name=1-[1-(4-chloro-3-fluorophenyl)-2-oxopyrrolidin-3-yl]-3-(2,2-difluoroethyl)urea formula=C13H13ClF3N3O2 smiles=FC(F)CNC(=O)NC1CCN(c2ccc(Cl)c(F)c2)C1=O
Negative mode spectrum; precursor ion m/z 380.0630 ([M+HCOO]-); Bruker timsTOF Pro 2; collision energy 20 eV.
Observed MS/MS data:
**++ [5–30 %]** 253.0185
**+++ [> 30 %]** 314.0509 334.0573
Collision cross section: 249.9
